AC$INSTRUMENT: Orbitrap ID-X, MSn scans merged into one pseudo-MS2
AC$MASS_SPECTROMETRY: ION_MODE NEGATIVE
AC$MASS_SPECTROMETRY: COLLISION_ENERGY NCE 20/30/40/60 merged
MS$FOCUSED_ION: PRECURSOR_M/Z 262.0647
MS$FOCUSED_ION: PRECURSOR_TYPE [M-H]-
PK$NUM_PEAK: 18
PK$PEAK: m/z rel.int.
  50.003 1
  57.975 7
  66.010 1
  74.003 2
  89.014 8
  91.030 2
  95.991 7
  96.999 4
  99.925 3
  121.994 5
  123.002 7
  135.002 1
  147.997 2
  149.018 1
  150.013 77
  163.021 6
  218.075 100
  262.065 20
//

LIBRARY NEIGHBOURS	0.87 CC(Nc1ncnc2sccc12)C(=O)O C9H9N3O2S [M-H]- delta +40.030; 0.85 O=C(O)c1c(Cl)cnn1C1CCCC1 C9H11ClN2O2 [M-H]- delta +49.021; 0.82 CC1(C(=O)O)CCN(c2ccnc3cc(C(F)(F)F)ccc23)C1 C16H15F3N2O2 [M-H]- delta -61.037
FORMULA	C12H13N3O2S
SMILES	O=C(O)C1CCCN(c2ncnc3sccc23)C1
